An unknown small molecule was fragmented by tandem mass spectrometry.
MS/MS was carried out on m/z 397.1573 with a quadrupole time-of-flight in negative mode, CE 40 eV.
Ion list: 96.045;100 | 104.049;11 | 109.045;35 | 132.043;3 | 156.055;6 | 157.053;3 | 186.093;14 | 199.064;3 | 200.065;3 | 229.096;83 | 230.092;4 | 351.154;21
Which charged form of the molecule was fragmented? [M+HCOO]-. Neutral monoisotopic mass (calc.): 352.1587. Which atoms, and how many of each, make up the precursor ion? C22H22FN2O4-. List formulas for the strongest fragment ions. 351.154 C21H20FN2O2-; 229.096 C13H13N2O2-; 186.093 C12H12NO-; 109.045 C7H6F-; 96.045 C5H6NO-. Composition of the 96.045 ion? C5H6NO-. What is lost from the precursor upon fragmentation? CH2O2 (formic acid from the adduct) to 351.154. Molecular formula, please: C21H21FN2O2. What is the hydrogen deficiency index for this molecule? 12. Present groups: amide, primary amine, benzene ring, furan, aryl fluoride. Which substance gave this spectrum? 5-(aminomethyl)-N-[3-(3-fluorophenyl)-1-phenylpropyl]furan-3-carboxamide. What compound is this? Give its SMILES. c1(F)cccc(CCC(NC(=O)c2coc(CN)c2)c2ccccc2)c1.
